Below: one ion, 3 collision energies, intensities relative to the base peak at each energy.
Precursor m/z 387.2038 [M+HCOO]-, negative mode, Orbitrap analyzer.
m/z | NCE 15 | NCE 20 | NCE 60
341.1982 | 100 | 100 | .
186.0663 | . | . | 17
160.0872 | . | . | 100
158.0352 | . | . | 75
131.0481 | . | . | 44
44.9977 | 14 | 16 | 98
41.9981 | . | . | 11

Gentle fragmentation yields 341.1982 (C19H25N4O2-) as the main ion, while stronger fragmentation makes 160.0872 (C9H10N3-) the main ion.
Q: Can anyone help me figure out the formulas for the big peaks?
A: 341.1982 C19H25N4O2-; 186.0663 C10H8N3O-; 160.0872 C9H10N3-; 158.0352 C8H4N3O-; 131.0481 C7H5N3-; 41.9981 CNO-
Q: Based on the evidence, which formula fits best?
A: C19H26N4O2
Q: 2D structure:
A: CCn1ncc2ccc(NC(=O)N3CCCC3C3CCOCC3)cc21
